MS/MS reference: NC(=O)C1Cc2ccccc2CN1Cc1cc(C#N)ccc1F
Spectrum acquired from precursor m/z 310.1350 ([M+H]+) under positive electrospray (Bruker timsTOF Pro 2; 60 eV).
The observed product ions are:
strong (>30%): 107.0297 134.0408
medium (5-30%): 130.0657
weak (<5%): 103.0548
